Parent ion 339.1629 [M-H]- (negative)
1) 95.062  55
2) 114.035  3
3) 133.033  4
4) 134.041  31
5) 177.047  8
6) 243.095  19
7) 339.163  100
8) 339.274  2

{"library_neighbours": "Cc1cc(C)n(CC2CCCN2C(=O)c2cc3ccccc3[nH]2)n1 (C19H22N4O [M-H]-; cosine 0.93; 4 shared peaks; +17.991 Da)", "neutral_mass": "340.1699", "candidate_formulas": "C19H21FN4O (+0.7 ppm), C12H29N4O3PS (+1.1 ppm), C14H24N6O2S (+6.0 ppm), C12H26FN4O4P (+7.7 ppm); 43 CHNOPSFCl formulas within 10 ppm", "formula": "C19H21FN4O", "groups": "amide, benzene ring, indole, pyrrolidine, pyrazole, aryl fluoride", "smiles": "c1c(C)nn(CC2CCCN2C(=O)c2cc3cc(F)ccc3[nH]2)c1C", "instrument": "Bruker timsTOF Pro 2", "collision_energy": "20/40/60 eV combined", "ccs": "183.6"}
